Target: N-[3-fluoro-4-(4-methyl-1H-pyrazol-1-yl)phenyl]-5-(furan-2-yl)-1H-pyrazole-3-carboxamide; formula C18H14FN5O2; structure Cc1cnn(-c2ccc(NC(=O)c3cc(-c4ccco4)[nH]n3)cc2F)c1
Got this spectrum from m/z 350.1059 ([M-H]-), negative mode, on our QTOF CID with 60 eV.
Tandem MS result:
+++, >30%: 92.014; 105.046 [C6H5N2-]. ++, 5-30%: 133.040 [C7H5N2O-]; 65.015 [C3HN2-]; 179.048; 141.044 [C9H5N2-]; 155.048. +, <5%: 179.052; 79.029 [C4H3N2-]; 117.046 [C7H5N2-]; 128.035; 143.060 [C9H7N2-].
Collision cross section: 189.9
